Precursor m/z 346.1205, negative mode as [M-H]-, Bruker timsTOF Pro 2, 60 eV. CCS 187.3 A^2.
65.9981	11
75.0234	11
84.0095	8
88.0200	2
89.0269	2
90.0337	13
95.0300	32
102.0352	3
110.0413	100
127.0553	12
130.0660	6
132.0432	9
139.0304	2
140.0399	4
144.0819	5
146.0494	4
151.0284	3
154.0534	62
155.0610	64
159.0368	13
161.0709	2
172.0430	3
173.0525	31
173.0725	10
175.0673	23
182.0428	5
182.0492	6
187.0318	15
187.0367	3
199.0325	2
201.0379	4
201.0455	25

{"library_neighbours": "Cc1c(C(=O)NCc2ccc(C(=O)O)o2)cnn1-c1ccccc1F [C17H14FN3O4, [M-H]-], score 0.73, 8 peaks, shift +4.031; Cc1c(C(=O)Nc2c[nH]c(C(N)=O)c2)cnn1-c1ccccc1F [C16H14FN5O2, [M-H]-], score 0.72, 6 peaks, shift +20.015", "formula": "C17H18FN3O4", "fragments": "173.0525 C10H6FN2-; 155.0610 C10H7N2-; 95.0300 C6H4F-", "rdbe": "10", "groups": "carboxylic acid, amide, benzene ring, morpholine, pyrazole, aryl fluoride", "smiles": "Cc1c(C(=O)N2CCOC(CC(=O)O)C2)cnn1-c1ccccc1F"}
